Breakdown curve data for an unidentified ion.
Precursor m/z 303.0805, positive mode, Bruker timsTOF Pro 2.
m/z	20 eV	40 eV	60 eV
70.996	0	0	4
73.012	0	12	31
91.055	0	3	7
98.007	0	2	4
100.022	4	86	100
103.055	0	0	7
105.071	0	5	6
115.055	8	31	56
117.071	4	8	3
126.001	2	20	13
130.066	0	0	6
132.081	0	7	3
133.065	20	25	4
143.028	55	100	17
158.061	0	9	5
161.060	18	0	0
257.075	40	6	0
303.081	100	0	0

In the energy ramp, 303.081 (C15H15N2O3S+) starts as the base peak and 100.022 (C4H6NS+) ends as it.
Q: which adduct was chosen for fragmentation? [M+H]+. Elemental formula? C15H14N2O3S. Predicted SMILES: Cc1ncsc1C(=O)NC1(C(=O)O)CCc2ccccc21.
